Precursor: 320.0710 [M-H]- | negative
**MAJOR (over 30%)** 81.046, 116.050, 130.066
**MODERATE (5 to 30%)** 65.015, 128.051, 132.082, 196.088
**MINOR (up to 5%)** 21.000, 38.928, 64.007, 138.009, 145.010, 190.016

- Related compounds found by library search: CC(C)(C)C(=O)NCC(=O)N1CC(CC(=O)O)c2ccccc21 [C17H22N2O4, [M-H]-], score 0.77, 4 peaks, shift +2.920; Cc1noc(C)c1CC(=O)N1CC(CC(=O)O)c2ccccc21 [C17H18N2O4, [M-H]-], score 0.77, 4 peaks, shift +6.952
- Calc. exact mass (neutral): 321.0783
- Candidate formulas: C14H15N3O4S (-0.2 ppm), C7H21ClN5O3PS (-2.6 ppm), C15H16FN3S2 (+4.1 ppm), C9H10F3N7O3 (-4.5 ppm), C10H8F5N7 (+6.7 ppm); 71 CHNOPSFCl formulas within 10 ppm
- Which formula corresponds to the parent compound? C14H15N3O4S
- Identify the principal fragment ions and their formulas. 130.066 C9H8N-; 128.051 C9H6N-; 116.050 C8H6N-; 81.046 C4H5N2-; 65.015 C3HN2-
- Which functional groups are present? carboxylic acid, aniline nitrogen, sulfonamide, benzene ring, pyrazole
- Resolved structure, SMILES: Cn1ccc(S(=O)(=O)N2CC(CC(=O)O)c3ccccc32)n1
- Instrument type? Bruker timsTOF Pro 2
- Which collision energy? 60 eV
- CCS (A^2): 166.4
